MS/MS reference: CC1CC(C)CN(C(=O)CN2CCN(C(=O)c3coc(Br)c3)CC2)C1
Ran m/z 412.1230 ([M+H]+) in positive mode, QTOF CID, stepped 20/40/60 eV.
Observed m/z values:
m/z=412.124, relInt=70, ann=C18H27BrN3O3+
m/z=271.008, relInt=90, ann=C10H12BrN2O2+
m/z=241.981, relInt=17, ann=C9H9BrNO2+
m/z=215.966, relInt=32, ann=C7H7BrNO2+
m/z=172.924, relInt=100, ann=C5H2BrO2+
m/z=163.087, relInt=3, ann=C9H11N2O+
m/z=162.055, relInt=9, ann=C9H8NO2+
m/z=144.929, relInt=4, ann=C4H2BrO+
m/z=135.068, relInt=2, ann=C8H9NO+
m/z=116.934, relInt=4, ann=C3H2Br+
m/z=98.084, relInt=8, ann=C5H10N2+
Ion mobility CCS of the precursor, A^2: 200.7
